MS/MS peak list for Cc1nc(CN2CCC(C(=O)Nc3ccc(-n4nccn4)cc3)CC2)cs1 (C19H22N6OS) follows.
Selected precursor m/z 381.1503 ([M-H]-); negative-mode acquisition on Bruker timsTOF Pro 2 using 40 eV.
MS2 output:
[159.068, 100.0]  [213.078, 3.8]  [254.141, 2.8]  [268.121, 39.3]  [270.136, 62.2]  [381.150, 94.3]
Ion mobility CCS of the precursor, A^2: 206.4
